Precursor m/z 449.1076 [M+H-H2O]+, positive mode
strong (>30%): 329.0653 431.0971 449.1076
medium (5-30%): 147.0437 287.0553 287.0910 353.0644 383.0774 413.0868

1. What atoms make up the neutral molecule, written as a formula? C21H22O12
2. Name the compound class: Phenylpropanoids and polyketides > Tannins > Hydrolyzable tannins
3. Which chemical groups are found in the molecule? carboxylic acid, ester, phenol, alcohol, methoxy, glycoside, benzene ring
4. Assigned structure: COc1cc(C(=O)O)ccc1OC1OC(COC(=O)c2ccc(O)c(O)c2)C(O)C(O)C1O
5. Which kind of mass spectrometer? Orbitrap ID-X
6. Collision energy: NCE 20%
